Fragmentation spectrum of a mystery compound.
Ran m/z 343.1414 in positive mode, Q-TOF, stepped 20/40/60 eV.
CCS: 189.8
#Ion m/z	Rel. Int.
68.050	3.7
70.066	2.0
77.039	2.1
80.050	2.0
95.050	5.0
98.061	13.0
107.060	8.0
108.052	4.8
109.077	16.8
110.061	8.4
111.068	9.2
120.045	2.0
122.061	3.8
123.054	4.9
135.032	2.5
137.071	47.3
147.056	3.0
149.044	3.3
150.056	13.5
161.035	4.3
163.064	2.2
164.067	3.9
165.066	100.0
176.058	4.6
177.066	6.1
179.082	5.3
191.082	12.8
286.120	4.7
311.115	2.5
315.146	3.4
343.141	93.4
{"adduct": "[M+H]+", "formula": "C17H18N4O4", "smiles": "COc1cc(OC)ccc1-c1noc(Cn2cnc(C)c(C)c2=O)n1"}
